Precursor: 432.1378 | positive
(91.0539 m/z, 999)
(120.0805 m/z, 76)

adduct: [M+H]+
formula: C24H21N3O3S
precursor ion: C24H22N3O3S+
fragments: 120.0805 C8H10N+, 91.0539 C7H7+
diagnostic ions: 91.0539 = benzyl/tropylium
smiles: N1(Cc2ccccc2)CCc2c(sc(NC(=O)C3COc4ccccc4O3)c2C#N)C1
instrument: Orbitrap ID-X
collision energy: 60% (normalized)
